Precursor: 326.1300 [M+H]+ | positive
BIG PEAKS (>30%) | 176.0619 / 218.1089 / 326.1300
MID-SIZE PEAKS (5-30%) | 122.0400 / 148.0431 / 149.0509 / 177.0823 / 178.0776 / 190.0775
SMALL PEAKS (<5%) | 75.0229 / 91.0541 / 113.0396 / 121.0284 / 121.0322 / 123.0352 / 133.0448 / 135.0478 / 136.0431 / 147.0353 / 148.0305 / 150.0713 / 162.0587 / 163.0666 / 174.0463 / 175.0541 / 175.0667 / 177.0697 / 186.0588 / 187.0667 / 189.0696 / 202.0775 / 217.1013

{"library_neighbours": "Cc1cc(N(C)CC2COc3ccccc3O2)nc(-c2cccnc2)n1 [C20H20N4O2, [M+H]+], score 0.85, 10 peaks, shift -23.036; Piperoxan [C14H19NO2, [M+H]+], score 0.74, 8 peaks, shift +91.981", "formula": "C18H16FN3O2", "fragments": "218.1089 C12H13FN3+, 178.0776 C9H9FN3+, 176.0619 C9H7FN3+", "groups": "benzene ring, pyrimidine, aryl fluoride", "smiles": "CN(CC1COc2ccccc2O1)c1ncnc2ccc(F)cc12", "instrument": "Orbitrap ID-X, MSn scans merged into one pseudo-MS2", "collision_energy": "NCE 20/40/45/60 merged"}
